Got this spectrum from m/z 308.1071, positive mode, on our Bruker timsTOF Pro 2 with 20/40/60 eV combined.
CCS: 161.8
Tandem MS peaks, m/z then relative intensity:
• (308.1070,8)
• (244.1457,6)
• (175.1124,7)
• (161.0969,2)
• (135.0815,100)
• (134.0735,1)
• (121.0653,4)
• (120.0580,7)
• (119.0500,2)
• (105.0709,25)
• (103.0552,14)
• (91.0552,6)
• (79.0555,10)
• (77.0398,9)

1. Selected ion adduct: [M+H]+
2. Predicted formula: C14H17N3O3S
3. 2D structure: COc1ccc(CCS(=O)(=O)c2nncn2C2CC2)cc1
